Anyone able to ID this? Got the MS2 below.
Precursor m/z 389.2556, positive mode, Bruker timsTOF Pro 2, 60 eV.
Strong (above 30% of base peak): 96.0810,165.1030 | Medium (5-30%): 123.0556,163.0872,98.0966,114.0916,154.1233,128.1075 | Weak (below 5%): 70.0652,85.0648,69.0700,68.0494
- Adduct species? [M+H]+
- What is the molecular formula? C21H32N4O3
- What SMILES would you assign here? CC(C(=O)NCC1CCCO1)N1CCC(Oc2cccnc2N2CCCC2)C1
